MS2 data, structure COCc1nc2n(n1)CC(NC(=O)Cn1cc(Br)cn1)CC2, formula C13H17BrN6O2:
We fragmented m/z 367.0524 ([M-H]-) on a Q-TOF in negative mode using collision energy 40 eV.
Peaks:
367.0530,7% <C13H16BrN6O2->
207.0871,10% <C9H11N4O2->
181.1091,5% <C8H13N4O->
164.0834,47% <C8H10N3O->
158.9558,5% <C4H4BrN2->
150.0672,4% <C7H8N3O->
144.9408,21% <C3H2BrN2->
132.0546,3%
78.9193,100% <Br->
CCS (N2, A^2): 183.8
